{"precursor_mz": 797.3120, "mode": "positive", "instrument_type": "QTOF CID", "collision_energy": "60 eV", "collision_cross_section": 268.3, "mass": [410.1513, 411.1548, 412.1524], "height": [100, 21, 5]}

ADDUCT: [2M+Na]+
FORMULA: C20H25N3O3S
